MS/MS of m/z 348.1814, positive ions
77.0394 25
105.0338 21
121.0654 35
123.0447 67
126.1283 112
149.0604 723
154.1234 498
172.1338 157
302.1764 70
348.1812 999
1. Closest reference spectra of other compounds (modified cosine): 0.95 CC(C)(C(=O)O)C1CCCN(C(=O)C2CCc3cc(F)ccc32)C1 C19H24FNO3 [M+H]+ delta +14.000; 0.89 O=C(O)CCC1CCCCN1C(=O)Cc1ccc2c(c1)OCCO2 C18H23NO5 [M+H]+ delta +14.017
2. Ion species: [M+H]+
3. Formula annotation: C19H25NO5
4. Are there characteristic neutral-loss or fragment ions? 77.0394 = phenyl
5. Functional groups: carboxylic acid, amide, benzene ring, piperidine
6. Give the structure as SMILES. CC(C)(C(=O)O)C1CCCN(C(=O)Cc2ccc3c(c2)OCCO3)C1
7. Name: 2-{1-[2-(2,3-dihydro-1,4-benzodioxin-6-yl)acetyl]piperidin-3-yl}-2-methylpropanoic acid
8. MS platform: Bruker timsTOF Pro 2
9. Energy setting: stepped 20/40/60 eV
10. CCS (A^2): 183.5
